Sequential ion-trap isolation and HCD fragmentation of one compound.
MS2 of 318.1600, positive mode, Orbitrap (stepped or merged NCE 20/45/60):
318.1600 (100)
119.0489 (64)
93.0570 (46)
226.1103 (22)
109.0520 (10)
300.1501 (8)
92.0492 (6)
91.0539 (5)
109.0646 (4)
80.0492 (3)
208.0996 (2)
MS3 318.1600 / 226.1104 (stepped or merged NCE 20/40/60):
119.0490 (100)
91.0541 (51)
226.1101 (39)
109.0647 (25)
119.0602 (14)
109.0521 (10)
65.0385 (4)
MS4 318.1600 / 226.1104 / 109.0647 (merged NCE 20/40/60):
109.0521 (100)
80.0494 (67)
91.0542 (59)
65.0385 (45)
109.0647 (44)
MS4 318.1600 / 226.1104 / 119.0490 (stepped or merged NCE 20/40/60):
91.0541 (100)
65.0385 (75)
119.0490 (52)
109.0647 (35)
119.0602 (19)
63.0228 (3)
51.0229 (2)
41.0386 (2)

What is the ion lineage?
C20H20N3O+, minus C6H6N gives C14H14N2O+, minus C6H7N2 gives C8H7O+
- which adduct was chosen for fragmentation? [M+H]+
- Molecular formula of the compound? C20H19N3O
- Elucidated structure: Cc1cccc(C(=O)Nc2ccc(NCc3cccnc3)cc2)c1
